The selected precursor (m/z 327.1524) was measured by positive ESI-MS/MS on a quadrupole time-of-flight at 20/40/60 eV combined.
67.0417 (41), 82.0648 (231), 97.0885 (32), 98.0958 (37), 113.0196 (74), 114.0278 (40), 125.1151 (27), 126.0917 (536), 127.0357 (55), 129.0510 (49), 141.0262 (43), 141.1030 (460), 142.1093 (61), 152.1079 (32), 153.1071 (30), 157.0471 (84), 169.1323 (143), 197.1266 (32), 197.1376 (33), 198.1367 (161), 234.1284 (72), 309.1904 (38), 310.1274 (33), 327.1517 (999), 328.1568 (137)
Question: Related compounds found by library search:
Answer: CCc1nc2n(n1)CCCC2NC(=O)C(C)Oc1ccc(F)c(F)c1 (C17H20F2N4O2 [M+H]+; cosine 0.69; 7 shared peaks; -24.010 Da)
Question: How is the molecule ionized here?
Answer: [M+H]+
Question: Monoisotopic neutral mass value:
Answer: 326.1442
Question: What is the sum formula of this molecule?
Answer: C16H20F2N2O3
Question: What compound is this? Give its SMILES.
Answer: CC(Oc1ccc(F)c(F)c1)C(=O)N1CCC(CC(N)=O)CC1
